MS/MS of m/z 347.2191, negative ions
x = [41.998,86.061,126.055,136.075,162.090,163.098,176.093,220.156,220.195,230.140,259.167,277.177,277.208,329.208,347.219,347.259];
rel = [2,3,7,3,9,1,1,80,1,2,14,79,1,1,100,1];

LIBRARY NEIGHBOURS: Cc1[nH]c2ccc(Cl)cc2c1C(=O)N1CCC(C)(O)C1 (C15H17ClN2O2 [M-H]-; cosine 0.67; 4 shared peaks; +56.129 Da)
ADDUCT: [M-H]-
FORMULA: C17H28N6O2
FRAGMENTS: 277.177 C13H21N6O-, 259.167 C13H19N6-, 220.156 C11H18N5-, 162.090 C8H10N4-, 136.075 C6H8N4-, 126.055 C6H8NO2-
RDBE: 7
SMILES: CCCC(=O)NCC(=O)Nc1c(C)nc(N2CCN(C)CC2)nc1C
INSTRUMENT: Orbitrap ID-X
COLLISION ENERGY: NCE 20/45/60 merged
